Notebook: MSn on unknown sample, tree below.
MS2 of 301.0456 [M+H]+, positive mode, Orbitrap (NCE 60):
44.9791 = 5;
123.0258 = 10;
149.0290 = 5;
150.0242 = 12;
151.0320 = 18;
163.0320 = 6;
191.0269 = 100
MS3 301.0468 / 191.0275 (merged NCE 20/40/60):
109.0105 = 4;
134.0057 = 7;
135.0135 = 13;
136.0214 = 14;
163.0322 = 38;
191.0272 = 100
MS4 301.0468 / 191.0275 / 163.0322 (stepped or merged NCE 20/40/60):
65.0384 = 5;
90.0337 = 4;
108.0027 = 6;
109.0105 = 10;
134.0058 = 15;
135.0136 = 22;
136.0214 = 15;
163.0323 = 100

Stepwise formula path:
C15H13N2OS2+, minus C6H6S gives C9H7N2OS+, minus CO gives C8H7N2S+
1. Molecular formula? C15H12N2OS2
2. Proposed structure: O=C(CSc1ccccc1)Nc1ccc2scnc2c1
